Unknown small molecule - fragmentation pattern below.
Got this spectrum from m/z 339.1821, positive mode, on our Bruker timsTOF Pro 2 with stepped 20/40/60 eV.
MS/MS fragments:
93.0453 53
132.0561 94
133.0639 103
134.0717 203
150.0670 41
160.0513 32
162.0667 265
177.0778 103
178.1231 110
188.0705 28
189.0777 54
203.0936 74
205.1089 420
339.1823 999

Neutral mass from [M+H]+: 339.1821 - 1.0073 = 338.1748 Da.
Of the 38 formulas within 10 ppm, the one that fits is C19H22N4O2 (+1.6 ppm, RDBE 11).
Given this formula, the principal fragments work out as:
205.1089 C10H13N4O+, loss of C9H10O
178.1231 C11H16NO+, loss of C8H7N3O
162.0667 C8H8N3O+, loss of C11H15NO
134.0717 C7H8N3+, loss of C12H15NO2
133.0639 C9H9O+, loss of C10H14N4O
Fragment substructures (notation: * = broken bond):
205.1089 *N(CC)C(=O)c1cnc2[nH]c(C)nc2c1
178.1231 *N(CC)C(C)c1cccc(OC)c1
162.0667 *C(=O)c1cnc2[nH]c(C)nc2c1
134.0717 *c1cnc2[nH]c(C)nc2c1
We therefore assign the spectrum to CCN(C(=O)c1cnc2[nH]c(C)nc2c1)C(C)c1cccc(OC)c1, a compound of formula C19H22N4O2.
